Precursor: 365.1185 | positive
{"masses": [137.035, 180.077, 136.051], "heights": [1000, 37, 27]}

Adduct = [M+H]+
Candidate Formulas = C8H20ClF2N8O2P (+2.4 ppm), C17H18ClFN4O2 (+2.7 ppm), C16H26FO2PS2 (+4.5 ppm), C13H24Cl2F2N2O3 (-5.4 ppm); 121 CHNOPSFCl formulas within 10 ppm
Formula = C17H18ClFN4O2
Fragments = 180.077 C8H10N3O2+, 137.035 C6H5N2O2+
Smiles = CC1CN(c2ccc(Cl)c(F)c2)CCN1C(=O)c1cc2n(n1)CCO2
Instrument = Bruker timsTOF Pro 2
Collision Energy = 40 eV
Ccs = 187.3
